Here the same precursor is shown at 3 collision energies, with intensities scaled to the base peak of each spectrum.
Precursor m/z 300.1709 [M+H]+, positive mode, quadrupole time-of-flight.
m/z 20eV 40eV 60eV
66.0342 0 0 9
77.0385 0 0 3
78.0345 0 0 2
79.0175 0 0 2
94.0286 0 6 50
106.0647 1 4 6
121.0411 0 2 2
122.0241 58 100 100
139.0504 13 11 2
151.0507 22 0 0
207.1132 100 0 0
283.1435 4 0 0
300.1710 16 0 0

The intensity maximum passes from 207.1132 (C11H15N2O2+) at low energy to 122.0241 (C6H4NO2+) at high energy.
1. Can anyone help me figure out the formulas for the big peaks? 207.1132 C11H15N2O2+, 151.0507 C7H7N2O2+, 139.0504 C6H7N2O2+, 122.0241 C6H4NO2+, 94.0286 C5H4NO+
2. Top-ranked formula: C17H21N3O2
3. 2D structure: CC(C)C(CNC(=O)c1ccc(O)nc1)Nc1ccccc1
